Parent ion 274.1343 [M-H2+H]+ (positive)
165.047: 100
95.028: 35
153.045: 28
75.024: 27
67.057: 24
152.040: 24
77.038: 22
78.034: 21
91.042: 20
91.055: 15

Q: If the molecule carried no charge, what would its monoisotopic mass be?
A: 275.1434
Q: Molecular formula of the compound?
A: C15H18FN3O
Q: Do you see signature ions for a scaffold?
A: 77.038 = phenyl
Q: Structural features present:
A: secondary amine; benzene ring; piperidine; pyrrolidine; aryl fluoride
Q: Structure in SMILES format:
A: Fc1ccc2oc(N3CCC4(CCNC4)CC3)nc2c1
Q: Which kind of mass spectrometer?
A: Bruker timsTOF Pro 2
Q: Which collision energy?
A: 60 eV
Q: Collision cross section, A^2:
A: 166.0
